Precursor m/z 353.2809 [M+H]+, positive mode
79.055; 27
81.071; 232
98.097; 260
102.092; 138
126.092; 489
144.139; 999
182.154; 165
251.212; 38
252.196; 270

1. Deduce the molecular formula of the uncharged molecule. C20H36N2O3
2. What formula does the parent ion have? C20H37N2O3+
3. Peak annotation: 252.196 C15H26NO2+; 251.212 C15H27N2O+; 182.154 C11H20NO+; 144.139 C8H18NO+; 126.092 C7H12NO+; 102.092 C5H12NO+; 98.097 C6H12N+; 81.071 C6H9+
4. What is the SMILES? CCOCC1CCCN(C(=O)C2CCC(NC(=O)C(C)(C)C)CC2)C1
5. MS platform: Bruker timsTOF Pro 2
6. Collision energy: 40 eV
7. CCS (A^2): 196.4
